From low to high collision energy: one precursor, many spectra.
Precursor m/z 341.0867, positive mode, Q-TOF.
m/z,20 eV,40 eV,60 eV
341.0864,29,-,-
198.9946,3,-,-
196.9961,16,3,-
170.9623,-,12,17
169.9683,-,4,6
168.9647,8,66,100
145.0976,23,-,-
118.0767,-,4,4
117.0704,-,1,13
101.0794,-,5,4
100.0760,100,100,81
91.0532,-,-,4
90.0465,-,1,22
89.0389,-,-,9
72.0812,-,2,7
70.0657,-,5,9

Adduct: [M+H]+
Fragments: 196.9961 C9H10Br+, 145.0976 C6H13N2O2+, 117.0704 C9H9+, 100.0760 C5H10NO+
Formula: C15H21BrN2O2
Smiles: CN1CCOCC1C(=O)NC(C)(C)c1ccccc1Br
